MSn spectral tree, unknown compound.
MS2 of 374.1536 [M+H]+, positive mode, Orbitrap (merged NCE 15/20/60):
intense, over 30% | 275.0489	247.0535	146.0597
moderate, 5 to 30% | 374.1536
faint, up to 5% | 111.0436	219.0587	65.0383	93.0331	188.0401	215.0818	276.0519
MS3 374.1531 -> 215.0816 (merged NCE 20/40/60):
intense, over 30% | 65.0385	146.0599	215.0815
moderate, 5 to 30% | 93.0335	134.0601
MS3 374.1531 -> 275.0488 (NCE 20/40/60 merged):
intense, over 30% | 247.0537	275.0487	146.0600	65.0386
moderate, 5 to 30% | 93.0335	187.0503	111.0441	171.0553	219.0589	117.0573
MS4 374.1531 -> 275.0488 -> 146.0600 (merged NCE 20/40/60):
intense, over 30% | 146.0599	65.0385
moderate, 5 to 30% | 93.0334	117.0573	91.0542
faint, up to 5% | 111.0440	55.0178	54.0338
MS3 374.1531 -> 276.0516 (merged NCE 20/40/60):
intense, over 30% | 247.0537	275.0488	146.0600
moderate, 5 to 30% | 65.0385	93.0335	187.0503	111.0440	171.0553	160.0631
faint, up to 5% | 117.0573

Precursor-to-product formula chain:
C19H24N3O3S+ -(C6H13N)-> C13H11N2O3S+
Formula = C19H23N3O3S
Smiles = COc1ccccc1-n1ccnc(SCC(=O)NC2CCCCC2)c1=O
